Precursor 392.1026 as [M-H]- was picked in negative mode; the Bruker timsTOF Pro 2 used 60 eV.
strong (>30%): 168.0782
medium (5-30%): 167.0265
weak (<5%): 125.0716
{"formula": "C18H20ClN3O5", "fragments": "168.0782 C7H10N3O2-, 167.0265 C9H8ClO-", "smiles": "O=C1NC(=O)C2(CCN(C(=O)Cc3cc(Cl)c4c(c3)OCCCO4)CC2)N1"}
